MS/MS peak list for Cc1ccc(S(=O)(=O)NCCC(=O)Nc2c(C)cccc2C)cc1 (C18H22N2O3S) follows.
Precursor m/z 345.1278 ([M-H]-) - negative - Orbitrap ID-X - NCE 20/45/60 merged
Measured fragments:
	(345.1265 100) = C18H21N2O3S-
	(120.0814 74) = C8H10N-
	(170.0274 53) = C7H8NO2S-
	(41.0028 16) = C2HO-
	(106.0659 14) = C7H8N-
	(155.0164 4) = C7H7O2S-
	(162.0915 3) = C10H12NO-
